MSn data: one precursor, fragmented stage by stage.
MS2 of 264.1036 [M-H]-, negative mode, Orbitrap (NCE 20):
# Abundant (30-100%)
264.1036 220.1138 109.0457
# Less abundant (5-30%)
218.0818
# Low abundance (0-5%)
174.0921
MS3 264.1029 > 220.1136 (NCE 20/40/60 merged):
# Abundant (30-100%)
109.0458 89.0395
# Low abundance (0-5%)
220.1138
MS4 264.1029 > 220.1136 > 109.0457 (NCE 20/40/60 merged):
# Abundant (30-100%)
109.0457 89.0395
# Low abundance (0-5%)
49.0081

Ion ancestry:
C14H15FNO3- -(CO2)-> C13H15FNO- -(C6H9NO)-> C7H6F-
formula	C14H16FNO3
smiles	Cc1ccc(C(=O)N2CCC(C)(C(=O)O)C2)c(F)c1
